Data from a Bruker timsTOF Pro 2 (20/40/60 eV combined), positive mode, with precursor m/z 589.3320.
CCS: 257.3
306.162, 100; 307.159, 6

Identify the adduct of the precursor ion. [2M+Na]+
Top-ranked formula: C14H25N3OS
